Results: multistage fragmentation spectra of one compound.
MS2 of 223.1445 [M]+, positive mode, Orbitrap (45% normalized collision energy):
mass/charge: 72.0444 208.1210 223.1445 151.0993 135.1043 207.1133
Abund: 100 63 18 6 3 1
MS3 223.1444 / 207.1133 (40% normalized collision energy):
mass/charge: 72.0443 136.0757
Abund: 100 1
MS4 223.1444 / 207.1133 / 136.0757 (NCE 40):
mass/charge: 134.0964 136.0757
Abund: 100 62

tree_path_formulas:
C12H19N2O2+, minus CH4 gives C11H15N2O2+, minus C3H5NO gives C8H10NO+
Question: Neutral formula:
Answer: C12H19N2O2+
Question: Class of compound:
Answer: Phenoxy compounds
Question: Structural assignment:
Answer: CN(C)C(=O)Oc1cccc([N+](C)(C)C)c1
Question: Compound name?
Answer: Neostigmine
